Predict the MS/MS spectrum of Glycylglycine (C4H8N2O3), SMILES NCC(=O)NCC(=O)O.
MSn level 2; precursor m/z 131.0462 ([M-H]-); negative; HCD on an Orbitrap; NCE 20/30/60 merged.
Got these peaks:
131.046 579
87.056 999
85.040 90
74.024 990
58.029 265
